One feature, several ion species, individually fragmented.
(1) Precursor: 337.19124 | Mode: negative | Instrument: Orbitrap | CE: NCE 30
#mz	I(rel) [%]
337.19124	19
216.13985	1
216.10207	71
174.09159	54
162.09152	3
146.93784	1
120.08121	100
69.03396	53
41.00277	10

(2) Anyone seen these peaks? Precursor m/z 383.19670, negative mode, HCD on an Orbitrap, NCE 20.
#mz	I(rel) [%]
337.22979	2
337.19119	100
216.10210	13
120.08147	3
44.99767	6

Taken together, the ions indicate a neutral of 338.1985 from 337.19124 as [M-H]-; 338.1985 from 383.19670 as [M+HCOO]-.
1. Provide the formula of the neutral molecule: C21H26N2O2
2. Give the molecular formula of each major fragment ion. from the [M-H]- precursor, 216.10207 C13H14NO2-, 174.09159 C11H12NO-, 120.08121 C8H10N-, 69.03396 C4H5O-, 41.00277 C2HO-
3. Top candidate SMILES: Cc1ccc(NC(=O)CCCC(=O)Nc2ccc(C)c(C)c2)cc1C
4. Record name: N,N'-bis(3,4-dimethylphenyl)pentanediamide
